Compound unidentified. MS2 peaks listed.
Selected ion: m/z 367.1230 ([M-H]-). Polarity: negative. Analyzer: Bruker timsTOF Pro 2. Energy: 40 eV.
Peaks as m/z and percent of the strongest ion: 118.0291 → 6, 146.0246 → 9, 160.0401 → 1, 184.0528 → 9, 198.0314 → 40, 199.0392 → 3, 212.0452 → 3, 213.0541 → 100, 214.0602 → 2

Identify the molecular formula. C19H20N4O2S
2D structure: COc1ccc(-c2nc(C#N)c(NCC(c3cccs3)N(C)C)o2)cc1
